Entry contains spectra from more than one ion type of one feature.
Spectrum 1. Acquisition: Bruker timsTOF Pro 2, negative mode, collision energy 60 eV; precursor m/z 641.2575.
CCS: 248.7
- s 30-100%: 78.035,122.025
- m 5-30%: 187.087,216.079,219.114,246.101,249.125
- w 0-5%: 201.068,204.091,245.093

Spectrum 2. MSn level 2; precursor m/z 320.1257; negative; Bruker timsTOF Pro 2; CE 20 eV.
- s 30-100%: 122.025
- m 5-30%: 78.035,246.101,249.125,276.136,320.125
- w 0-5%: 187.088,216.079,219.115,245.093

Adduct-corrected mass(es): 321.1324 from 641.2575 as [2M-H]-, 321.1330 from 320.1257 as [M-H]-.
FORMULA: C15H19N3O5
FRAGMENTS: from the [2M-H]- precursor, 249.125 C13H17N2O3-; 216.079 C11H10N3O2-; 187.087 C11H11N2O-; 122.025 C6H4NO2-; 78.035 C5H4N-
SMILES: CNC(=O)C1(COC)CCCN1C(=O)c1ccc(C(=O)O)nc1
